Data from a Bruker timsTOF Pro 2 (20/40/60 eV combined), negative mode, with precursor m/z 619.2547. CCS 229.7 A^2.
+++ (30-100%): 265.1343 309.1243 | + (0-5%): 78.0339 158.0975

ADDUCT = [2M-H]-
FORMULA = C18H18N2O3
PRECURSOR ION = C36H35N4O6-
FRAGMENTS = 309.1243 C18H17N2O3-; 265.1343 C17H17N2O-
GROUPS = phenol; alcohol; benzene ring
SMILES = Cc1cc(-c2noc(CC(O)Cc3ccccc3)n2)ccc1O
